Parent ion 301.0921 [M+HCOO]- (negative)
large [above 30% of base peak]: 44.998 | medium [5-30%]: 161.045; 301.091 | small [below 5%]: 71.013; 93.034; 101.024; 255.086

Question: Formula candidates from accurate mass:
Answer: C11H11F3N4 (+1.2 ppm), C12H16O6 (-3.1 ppm), C8H12F4N4O (-3.2 ppm); 9 CHNOPSFCl formulas within 5 ppm
Question: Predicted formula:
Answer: C12H16O6
Question: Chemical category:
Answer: Organic oxygen compounds > Organooxygen compounds > Carbohydrates and carbohydrate conjugates
Question: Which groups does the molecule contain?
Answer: alcohol; glycoside; benzene ring
Question: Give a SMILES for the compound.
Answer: OCC1OC(Oc2ccccc2)C(O)C(O)C1O
Question: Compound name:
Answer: Phenyl beta-D-glucopyranoside
Question: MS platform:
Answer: Orbitrap ID-X
Question: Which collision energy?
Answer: NCE 15
